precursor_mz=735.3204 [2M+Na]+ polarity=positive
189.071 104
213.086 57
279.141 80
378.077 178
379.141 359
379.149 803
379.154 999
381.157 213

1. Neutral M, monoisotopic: 356.1649
2. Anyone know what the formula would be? C19H21FN4O2
3. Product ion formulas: 379.154 C19H21FN4NaO2+, 189.071 C12H10FO+
4. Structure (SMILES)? n1cc(C2OCCCC2CNC(=O)c2ccc(F)c(C#N)c2)cn1CC
5. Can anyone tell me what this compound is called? 3-cyano-N-{[(2R,3S)-2-(1-ethyl-1H-pyrazol-4-yl)oxan-3-yl]methyl}-4-fluorobenzamide
6. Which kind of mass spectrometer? Bruker timsTOF Pro 2
7. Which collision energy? 40 eV
8. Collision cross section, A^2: 258.1
